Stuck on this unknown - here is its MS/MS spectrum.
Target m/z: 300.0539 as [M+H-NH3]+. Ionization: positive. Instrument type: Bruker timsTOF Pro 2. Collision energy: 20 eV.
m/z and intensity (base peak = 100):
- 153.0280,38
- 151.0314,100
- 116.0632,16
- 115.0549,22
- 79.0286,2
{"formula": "C15H13ClN4O2", "groups": "amide; benzene ring; aryl chloride", "smiles": "c1(C(N)=O)nccnc1C(=O)NC1CC1c1cccc(Cl)c1", "name": "N2-[2-(3-chlorophenyl)cyclopropyl]pyrazine-2,3-dicarboxamide"}
